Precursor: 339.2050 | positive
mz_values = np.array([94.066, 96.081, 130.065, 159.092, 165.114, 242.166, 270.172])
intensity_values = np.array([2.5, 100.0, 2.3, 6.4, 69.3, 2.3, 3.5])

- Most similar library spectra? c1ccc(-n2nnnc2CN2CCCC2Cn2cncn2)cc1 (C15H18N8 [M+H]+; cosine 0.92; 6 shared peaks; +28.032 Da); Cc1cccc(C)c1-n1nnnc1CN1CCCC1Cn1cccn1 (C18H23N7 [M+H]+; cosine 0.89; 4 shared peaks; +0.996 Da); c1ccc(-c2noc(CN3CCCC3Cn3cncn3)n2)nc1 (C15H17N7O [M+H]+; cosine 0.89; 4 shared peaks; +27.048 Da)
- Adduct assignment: [M+H]+
- Formula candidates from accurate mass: C17H22N8 (+2.9 ppm), C13H27FN4O5 (+3.5 ppm), C16H34O3S2 (+8.2 ppm), C11H27ClN8O2 (+9.4 ppm), C10H27N8O3P (+9.9 ppm); 27 CHNOPSFCl formulas within 10 ppm
- What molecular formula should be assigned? C17H22N8
- Which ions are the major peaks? 270.172 C15H20N5+; 165.114 C8H13N4+; 96.081 C6H10N+
- Top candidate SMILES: Cc1cccc(C)c1-n1nnnc1CN1CCCC1Cn1cncn1
- MS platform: Bruker timsTOF Pro 2
- Collision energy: stepped 20/40/60 eV
- Collision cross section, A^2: 179.9
